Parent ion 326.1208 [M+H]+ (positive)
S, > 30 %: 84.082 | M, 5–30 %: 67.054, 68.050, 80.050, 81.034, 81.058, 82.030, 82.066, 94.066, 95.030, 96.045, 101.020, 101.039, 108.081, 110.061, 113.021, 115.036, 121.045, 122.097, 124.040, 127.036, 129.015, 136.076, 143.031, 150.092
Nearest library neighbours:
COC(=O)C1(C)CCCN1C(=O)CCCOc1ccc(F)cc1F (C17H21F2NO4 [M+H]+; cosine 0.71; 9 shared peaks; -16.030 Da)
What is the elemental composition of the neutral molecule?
C16H17F2NO4
Compound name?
2-[4-(2,4-difluorophenoxy)piperidine-1-carbonyl]cyclopropane-1-carboxylic acid
Identify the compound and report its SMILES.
O=C(O)C1CC1C(=O)N1CCC(Oc2ccc(F)cc2F)CC1
Which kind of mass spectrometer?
Bruker timsTOF Pro 2
Collision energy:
60 eV
CCS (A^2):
177.2
